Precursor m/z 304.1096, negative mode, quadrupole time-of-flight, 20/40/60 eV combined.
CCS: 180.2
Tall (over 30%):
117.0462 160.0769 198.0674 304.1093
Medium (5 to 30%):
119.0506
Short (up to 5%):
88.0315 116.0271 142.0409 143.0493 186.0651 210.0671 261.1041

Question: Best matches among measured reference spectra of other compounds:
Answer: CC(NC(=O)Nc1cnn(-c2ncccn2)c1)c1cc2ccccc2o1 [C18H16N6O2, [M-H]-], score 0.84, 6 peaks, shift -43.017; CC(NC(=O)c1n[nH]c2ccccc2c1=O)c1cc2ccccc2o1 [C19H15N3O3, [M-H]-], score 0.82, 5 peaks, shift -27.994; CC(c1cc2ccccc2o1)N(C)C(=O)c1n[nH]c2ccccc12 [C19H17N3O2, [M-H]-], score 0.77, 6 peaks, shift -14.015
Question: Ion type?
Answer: [M-H]-
Question: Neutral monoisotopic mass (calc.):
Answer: 305.1164
Question: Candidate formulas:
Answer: C18H15N3O2 (+1.5 ppm), C8H13F2N9O2 (+2.8 ppm), C11H20FN5S2 (+8.1 ppm), C16H14F3N3 (+9.5 ppm); 39 CHNOPSFCl formulas within 10 ppm
Question: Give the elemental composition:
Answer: C18H15N3O2
Question: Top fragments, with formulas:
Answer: 160.0769 C10H10NO-; 119.0506 C8H7O-; 117.0462 C7H5N2-
Question: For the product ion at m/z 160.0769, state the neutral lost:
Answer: C8H4N2O
Question: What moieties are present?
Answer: amide; benzene ring; furan; pyrazole
Question: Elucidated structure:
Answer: CC(NC(=O)c1n[nH]c2ccccc12)c1cc2ccccc2o1
